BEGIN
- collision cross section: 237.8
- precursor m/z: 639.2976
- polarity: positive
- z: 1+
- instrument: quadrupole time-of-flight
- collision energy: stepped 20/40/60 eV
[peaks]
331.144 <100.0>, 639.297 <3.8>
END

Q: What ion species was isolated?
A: [2M+Na]+
Q: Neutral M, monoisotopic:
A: 308.1536
Q: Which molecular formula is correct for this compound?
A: C16H21FN2O3
Q: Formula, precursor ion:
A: C32H42F2N4NaO6+
